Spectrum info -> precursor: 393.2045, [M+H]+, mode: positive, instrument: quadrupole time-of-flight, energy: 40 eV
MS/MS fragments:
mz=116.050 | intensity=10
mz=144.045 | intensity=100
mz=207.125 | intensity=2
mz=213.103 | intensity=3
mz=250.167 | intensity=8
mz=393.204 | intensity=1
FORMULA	C21H24N6O2
SMILES	C1CN(c2cc(N3CCN(C(=O)c4ccc5cc[nH]c5c4)CC3)ncn2)CCO1
NAME	6-{4-[6-(morpholin-4-yl)pyrimidin-4-yl]piperazine-1-carbonyl}-1H-indole
